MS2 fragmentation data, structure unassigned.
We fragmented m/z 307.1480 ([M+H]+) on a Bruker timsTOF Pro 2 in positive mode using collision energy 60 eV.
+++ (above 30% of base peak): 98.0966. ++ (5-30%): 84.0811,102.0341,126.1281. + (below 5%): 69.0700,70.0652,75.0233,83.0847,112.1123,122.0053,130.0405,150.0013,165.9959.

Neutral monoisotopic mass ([M+H]+): 307.1480 - 1.0073 = 306.1407 Da
The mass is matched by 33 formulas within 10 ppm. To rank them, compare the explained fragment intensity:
C14H16F2N6 +0.9 ppm, 96%
C16H22N2O2S +1.7 ppm, 96%
C16H19FN2O3 +9.0 ppm, 94%
C11H22F4N2OS +6.0 ppm, 81%
The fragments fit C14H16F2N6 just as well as C16H22N2O2S, but the true formula is C16H22N2O2S (+1.7 ppm, RDBE 7).
Subformula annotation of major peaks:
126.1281 C8H16N+, loss of C8H7NO2S
102.0341 C7H4N+, loss of C9H19NO2S
98.0966 C6H12N+, loss of C10H11NO2S
84.0811 C5H10N+, loss of C11H13NO2S; tetrahydropyridinium (piperidine type)
ID: CC1CCN(CCS(=O)(=O)c2ccc(C#N)cc2)C(C)C1  FORMULA: C16H22N2O2S
